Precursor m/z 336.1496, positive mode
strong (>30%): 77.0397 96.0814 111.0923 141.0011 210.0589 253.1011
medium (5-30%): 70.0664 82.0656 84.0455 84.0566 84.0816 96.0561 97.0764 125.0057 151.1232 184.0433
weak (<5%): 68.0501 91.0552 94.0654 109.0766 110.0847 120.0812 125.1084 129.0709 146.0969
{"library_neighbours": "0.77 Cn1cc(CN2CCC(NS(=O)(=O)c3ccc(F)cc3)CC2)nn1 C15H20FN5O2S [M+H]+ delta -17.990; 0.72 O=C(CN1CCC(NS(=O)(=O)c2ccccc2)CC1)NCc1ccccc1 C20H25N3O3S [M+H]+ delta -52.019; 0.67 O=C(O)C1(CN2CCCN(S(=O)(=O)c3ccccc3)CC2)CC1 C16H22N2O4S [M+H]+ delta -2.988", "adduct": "[M+H]+", "formula": "C15H21N5O2S", "precursor_ion": "C15H22N5O2S+", "fragments": "253.1011 C12H17N2O2S+; 210.0589 C10H12NO2S+; 141.0011 C6H5O2S+; 111.0923 C6H11N2+; 77.0397 C6H5+", "smiles": "Cn1nncc1CN1CCC(NS(=O)(=O)c2ccccc2)CC1", "name": "N-{1-[(1-methyl-1H-1,2,3-triazol-5-yl)methyl]piperidin-4-yl}benzenesulfonamide", "instrument": "Bruker timsTOF Pro 2", "collision_energy": "40 eV", "ccs": "183.4"}
